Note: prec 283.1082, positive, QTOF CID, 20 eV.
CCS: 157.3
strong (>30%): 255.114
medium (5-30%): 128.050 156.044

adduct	[M+H-NH3]+
candidate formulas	C16H17N3O3 (+1.6 ppm), C15H22ClNO3 (-4.5 ppm), C11H23F2N3S2 (-8.9 ppm), C9H22N3O6P (+9.5 ppm); 32 CHNOPSFCl formulas within 10 ppm
formula	C16H17N3O3
fragments	255.114 C15H15N2O2+, 156.044 C10H6NO+, 128.050 C9H6N+
smiles	COC1CC(C(N)=O)N(C(=O)c2nccc3ccccc23)C1
